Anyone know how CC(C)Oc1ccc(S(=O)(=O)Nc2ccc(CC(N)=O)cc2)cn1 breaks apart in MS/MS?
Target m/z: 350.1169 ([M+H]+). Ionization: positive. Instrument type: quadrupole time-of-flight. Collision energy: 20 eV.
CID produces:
mz,intensity,formula
350.1178,5,C16H20N3O4S+
308.0702,100,C13H14N3O4S+
291.0437,60,C13H11N2O4S+
263.0493,94,C12H11N2O3S+
CCS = 175.0
